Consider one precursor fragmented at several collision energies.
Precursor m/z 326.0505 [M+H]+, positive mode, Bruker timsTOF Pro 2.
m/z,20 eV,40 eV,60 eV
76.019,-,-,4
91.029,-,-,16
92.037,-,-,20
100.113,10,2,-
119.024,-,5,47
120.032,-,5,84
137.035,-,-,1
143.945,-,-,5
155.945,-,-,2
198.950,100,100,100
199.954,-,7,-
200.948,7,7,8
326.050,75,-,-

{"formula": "C13H16BrN3O2", "smiles": "CC1CCC(C)N1C(=O)C(=O)Nc1cncc(Br)c1"}
